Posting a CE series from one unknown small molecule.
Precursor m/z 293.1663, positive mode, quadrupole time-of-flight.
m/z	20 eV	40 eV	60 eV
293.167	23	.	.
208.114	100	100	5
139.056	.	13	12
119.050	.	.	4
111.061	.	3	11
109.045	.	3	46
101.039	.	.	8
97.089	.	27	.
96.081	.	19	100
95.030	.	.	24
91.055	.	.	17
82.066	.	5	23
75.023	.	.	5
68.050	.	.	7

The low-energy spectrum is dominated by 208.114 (C12H15FNO+), the high-energy spectrum by 96.081 (C6H10N+).
1. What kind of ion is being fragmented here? [M+H]+
2. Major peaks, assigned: 208.114 C12H15FNO+; 139.056 C8H8FO+; 111.061 C7H8F+; 109.045 C7H6F+; 97.089 C6H11N+; 96.081 C6H10N+; 95.030 C6H4F+; 91.055 C7H7+
3. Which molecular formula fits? C16H21FN2O2
4. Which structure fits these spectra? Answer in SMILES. O=C(NC1CC1)C1CCCN1CCOc1cccc(F)c1
5. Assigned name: N-cyclopropyl-1-[2-(3-fluorophenoxy)ethyl]pyrrolidine-2-carboxamide
